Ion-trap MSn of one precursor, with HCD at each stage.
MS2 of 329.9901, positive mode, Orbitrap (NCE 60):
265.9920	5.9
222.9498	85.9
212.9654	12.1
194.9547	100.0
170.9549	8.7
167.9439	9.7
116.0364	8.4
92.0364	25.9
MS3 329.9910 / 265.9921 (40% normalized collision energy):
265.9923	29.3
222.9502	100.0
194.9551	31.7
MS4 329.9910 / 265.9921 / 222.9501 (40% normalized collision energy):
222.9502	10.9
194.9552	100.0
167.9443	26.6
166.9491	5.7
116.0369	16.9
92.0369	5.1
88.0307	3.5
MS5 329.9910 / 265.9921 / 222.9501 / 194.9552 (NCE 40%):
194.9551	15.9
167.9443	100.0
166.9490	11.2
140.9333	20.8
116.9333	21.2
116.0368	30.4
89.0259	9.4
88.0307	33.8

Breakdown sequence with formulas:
C11H13BrN3O2S+, minus CH4OS gives C10H9BrN3O+, minus C2H5N gives C8H4BrN2O+, minus CO gives C7H4BrN2+
{"adduct": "[M+H]+", "formula": "C11H12BrN3O2S", "smiles": "C[S+]([O-])CCNC(=O)c1ccc2c(Br)cnn2c1", "name": "3-bromo-N-(2-methanesulfinylethyl)pyrazolo[1,5-a]pyridine-6-carboxamide"}
